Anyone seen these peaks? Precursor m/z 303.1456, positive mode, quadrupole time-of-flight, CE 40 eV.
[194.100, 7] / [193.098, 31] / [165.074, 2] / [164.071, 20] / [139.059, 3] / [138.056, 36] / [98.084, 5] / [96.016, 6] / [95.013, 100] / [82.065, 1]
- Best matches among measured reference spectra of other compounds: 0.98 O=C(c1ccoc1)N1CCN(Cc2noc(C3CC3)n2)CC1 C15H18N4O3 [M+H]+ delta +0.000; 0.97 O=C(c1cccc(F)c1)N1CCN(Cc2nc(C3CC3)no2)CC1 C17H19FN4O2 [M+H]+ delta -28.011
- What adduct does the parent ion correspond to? [M+H]+
- Possible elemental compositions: C15H18N4O3 (+1.4 ppm), C11H23FO8 (+2.1 ppm), C7H23ClN8OS (-6.9 ppm); 33 CHNOPSFCl formulas within 10 ppm
- Molecular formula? C15H18N4O3
- Precursor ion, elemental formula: C15H19N4O3+
- Structural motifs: amide; tertiary amine; piperazine; furan
- Which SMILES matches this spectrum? O=C(c1ccoc1)N1CCN(Cc2nnc(C3CC3)o2)CC1
- What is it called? 1-[(5-cyclopropyl-1,3,4-oxadiazol-2-yl)methyl]-4-(furan-3-carbonyl)piperazine
